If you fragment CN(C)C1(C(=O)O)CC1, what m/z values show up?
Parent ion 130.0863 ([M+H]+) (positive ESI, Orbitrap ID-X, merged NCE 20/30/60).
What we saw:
big peaks (above 30% of base peak) | 84.080 [C5H10N+]
mid-size peaks (5-30%) | 42.034 [C2H4N+],44.049 [C2H6N+],56.049 [C3H6N+],130.086 [C6H12NO2+]
small peaks (below 5%) | 41.038 [C3H5+],58.065 [C3H8N+],68.049 [C4H6N+]
